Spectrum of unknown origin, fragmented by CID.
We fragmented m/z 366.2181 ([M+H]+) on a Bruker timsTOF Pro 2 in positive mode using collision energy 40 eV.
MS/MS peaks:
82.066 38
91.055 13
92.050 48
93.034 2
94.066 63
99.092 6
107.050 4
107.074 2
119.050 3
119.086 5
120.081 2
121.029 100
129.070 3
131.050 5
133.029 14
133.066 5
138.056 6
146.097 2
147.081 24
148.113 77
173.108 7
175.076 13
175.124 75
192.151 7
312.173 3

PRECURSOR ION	C22H28N3O2+
FRAGMENTS	175.124 C11H15N2+, 148.113 C10H14N+, 121.029 C7H5O2+, 94.066 C6H8N+, 92.050 C6H6N+
FORMULA	C22H27N3O2
RDBE	11
GROUPS	amide; tertiary amine; benzene ring; pyridine; piperidine
SMILES	O=C(NC1CCN(Cc2cccnc2)CC1)c1ccccc1OCC1CC1
